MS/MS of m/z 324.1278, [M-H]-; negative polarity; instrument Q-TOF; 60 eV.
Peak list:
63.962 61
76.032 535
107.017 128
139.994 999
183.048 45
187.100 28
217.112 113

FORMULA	C16H23NO4S
SMILES	CC(C)S(=O)(=O)c1ccc(C(=O)NC2COCC2(C)C)cc1
NAME	N-(4,4-dimethyloxolan-3-yl)-4-(propane-2-sulfonyl)benzamide
